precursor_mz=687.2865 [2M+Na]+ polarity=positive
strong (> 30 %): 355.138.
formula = C16H20N4O4
instrument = Bruker timsTOF Pro 2
collision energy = 20 eV
ccs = 246.7
